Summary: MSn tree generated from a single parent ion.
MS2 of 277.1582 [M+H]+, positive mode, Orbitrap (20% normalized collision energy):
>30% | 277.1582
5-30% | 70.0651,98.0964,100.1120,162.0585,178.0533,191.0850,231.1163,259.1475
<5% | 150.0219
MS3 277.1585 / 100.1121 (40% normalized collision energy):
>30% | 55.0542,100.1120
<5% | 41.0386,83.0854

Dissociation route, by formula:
C12H25N2O3S+, minus C6H11NO3S gives C6H14N+
Q: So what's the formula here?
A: C12H24N2O3S
Q: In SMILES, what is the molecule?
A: O=S(=O)(N1CCCCCC1)N1CCCC1CCO
